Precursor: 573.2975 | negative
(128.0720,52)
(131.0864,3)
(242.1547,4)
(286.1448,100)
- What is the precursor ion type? [2M-H]-
- Exact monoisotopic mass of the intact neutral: 287.1521
- Empirical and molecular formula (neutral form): C17H21NO3
- Formula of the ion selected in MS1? C34H41N2O6-
- Resolved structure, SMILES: O=C(O)C1CCCN(C(=O)C2CCCc3ccccc32)C1
- Instrument: Bruker timsTOF Pro 2
- CE: 40 eV
- CCS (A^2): 234.8
